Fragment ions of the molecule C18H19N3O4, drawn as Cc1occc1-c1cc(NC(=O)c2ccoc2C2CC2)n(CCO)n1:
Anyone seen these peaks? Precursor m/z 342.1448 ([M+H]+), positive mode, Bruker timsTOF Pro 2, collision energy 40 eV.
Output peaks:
77.0396 ... 0.18 [C6H5+]
79.0553 ... 0.25 [C6H7+]
107.0498 ... 1.00 [C7H7O+]
135.0447 ... 0.72 [C8H7O2+]
179.0711 ... 0.47
Ion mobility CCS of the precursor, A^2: 181.9
